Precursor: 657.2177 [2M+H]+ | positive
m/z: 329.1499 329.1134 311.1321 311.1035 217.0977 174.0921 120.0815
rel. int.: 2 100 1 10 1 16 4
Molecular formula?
C17H16N2O5
Formula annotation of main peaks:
329.1134 C17H17N2O5+, 311.1035 C17H15N2O4+, 174.0921 C11H12NO+, 120.0815 C8H10N+
Propose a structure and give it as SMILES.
c1(C(=O)NC2CC(C)N(c3ccccc3)C2=O)ccc(C(=O)O)o1
Common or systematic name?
5-[(5-methyl-2-oxo-1-phenylpyrrolidin-3-yl)carbamoyl]furan-2-carboxylic acid
Which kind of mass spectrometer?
Bruker timsTOF Pro 2
Collision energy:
20/40/60 eV combined
CCS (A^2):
238.9
